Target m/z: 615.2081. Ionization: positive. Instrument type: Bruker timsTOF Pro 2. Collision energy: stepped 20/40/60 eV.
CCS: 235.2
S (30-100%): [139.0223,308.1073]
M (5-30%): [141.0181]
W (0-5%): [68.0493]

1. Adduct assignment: [2M+H]+
2. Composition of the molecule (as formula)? C14H17N3O3S
3. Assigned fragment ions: 139.0223 C7H7OS+
4. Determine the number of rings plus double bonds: 8
5. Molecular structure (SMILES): Cc1noc(C2CC(O)CN2C(=O)c2cc(C)sc2C)n1
